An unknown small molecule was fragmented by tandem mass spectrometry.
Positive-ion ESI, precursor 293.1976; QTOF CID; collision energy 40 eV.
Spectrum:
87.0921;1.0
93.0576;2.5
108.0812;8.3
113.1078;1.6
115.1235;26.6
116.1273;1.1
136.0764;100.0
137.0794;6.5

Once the [M+H]+ adduct is accounted for, M = 293.1976 - 1.0073 = 292.1903 Da.
10 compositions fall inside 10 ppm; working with C15H24N4O2 (+1.4 ppm; RDBE 6).
Product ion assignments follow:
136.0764 C8H10NO+, loss of C7H15N3O
115.1235 C6H15N2+, loss of C9H10N2O2
108.0812 C7H10N+, loss of C8H15N3O2
ID: c1(C)cc(C)c(CNC(=O)N2CCN(CC)CC2)c(=O)[nH]1  FORMULA: C15H24N4O2
